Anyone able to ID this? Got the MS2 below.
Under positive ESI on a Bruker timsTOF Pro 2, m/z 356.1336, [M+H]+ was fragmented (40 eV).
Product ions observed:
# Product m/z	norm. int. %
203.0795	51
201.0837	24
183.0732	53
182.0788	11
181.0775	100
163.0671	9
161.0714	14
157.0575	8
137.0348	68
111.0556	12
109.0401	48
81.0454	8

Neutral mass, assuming [M+H]+: 356.1336 - 1.0073 = 355.1263 Da.
formula_candidates=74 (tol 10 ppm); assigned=C15H16F3N5O2; error=+2.0 ppm; rdbe=9
Breaking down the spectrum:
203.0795 C9H10F3N2+, loss of C6H7N3O2
183.0732 C9H9F2N2+, loss of C6H8FN3O2
163.0671 C9H8FN2+, loss of C6H9F2N3O2
161.0714 C9H9N2O+, loss of C6H8F3N3O
137.0348 C6H5N2O2+, loss of C9H12F3N3
111.0556 C5H7N2O+, loss of C10H10F3N3O
109.0401 C5H5N2O+, loss of C10H12F3N3O
Bond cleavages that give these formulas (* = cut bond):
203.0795 *CCCC(C*)c1ncc(C(F)(F)F)[nH]1
137.0348 *C(=O)c1ccc(OC)nn1
111.0556 *c1ccc(OC)nn1
109.0401 *c1ccc(OC)nn1
The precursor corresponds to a C15H16F3N5O2 species with structure COc1ccc(C(=O)N2CCCC(c3ncc(C(F)(F)F)[nH]3)C2)nn1.
